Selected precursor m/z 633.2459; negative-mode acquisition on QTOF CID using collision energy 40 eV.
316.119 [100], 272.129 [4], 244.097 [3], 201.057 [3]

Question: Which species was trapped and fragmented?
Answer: [2M-H]-
Question: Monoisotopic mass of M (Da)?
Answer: 317.1263
Question: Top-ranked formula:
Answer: C17H19NO5
Question: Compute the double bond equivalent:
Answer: 9
Question: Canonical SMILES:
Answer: O=C(O)C1CCCN1C(=O)C1CC1c1ccc2c(c1)OCCO2
